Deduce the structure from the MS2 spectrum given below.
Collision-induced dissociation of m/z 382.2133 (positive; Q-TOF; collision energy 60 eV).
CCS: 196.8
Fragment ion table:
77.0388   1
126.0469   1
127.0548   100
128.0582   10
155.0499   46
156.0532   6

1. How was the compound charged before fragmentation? [M+H]+
2. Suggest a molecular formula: C22H27N3O3
3. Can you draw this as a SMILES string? CC(NC(=O)N1CCN(C(=O)c2cccc3ccccc23)CC1)C1CCCO1
4. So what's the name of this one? 4-(naphthalene-1-carbonyl)-N-[1-(oxolan-2-yl)ethyl]piperazine-1-carboxamide
